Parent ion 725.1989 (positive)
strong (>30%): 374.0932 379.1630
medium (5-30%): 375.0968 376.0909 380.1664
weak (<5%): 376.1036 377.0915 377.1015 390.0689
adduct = [2M+Na]+
formula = C19H17N3O2S
precursor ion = C38H34N6NaO4S2+
fragments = 374.0932 C19H17N3NaO2S+
instrument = Bruker timsTOF Pro 2
collision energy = 20 eV
ccs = 257.5
